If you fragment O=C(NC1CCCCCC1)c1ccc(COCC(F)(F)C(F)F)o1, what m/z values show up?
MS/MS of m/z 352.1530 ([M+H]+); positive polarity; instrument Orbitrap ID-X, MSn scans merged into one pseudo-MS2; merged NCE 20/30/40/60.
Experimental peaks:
41.039	5	C3H5+
42.034	4	C2H4N+
44.013	24	CH2NO+
51.023	55	C4H3+
52.031	11	C4H4+
53.039	58	C4H5+
55.054	22	C4H7+
68.049	27	C4H6N+
79.018	90	C5H3O+
80.026	6	C5H4O+
81.033	32	C5H5O+
96.044	70	C5H6NO+
108.020	10	C6H4O2+
115.035	8	C6H5F2+
124.039	100	C6H6NO2+
211.038	9	C8H7F4O2+
239.032	47	C9H7F4O3+
256.059	85	C9H10F4NO3+
352.153	30	C16H22F4NO3+
